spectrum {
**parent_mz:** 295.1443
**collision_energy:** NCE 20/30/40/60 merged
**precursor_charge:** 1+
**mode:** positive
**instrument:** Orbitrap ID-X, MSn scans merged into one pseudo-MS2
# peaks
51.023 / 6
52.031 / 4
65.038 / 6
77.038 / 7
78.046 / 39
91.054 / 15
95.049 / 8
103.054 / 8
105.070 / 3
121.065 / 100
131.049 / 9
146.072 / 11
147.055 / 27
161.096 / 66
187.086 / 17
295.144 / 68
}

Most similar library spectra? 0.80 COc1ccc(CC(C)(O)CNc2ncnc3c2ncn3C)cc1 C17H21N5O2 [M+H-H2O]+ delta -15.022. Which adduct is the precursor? [M+H-H2O]+. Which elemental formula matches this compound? C18H20N2O3. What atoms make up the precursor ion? C18H19N2O2+. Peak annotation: 187.086 C11H11N2O+; 161.096 C11H13O+; 147.055 C8H7N2O+; 146.072 C10H10O+; 131.049 C9H7O+; 121.065 C8H9O+; 91.054 C7H7+; 78.046 C6H6+. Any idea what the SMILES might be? COc1ccc(CC(C)(O)CNc2nc3ccccc3o2)cc1.
